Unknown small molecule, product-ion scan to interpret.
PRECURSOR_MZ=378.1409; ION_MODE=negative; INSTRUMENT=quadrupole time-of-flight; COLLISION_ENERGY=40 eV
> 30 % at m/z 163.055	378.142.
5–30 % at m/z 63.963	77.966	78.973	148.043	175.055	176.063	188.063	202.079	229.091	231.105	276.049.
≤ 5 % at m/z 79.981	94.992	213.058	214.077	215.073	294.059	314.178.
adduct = [M-H]-
formula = C17H22FN5O2S
smiles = O=S(=O)(NC1CCc2nnc(-c3ccc(F)cc3)n2C1)N1CCCCC1
name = N-[3-(4-fluorophenyl)-5H,6H,7H,8H-[1,2,4]triazolo[4,3-a]pyridin-6-yl]piperidine-1-sulfonamide
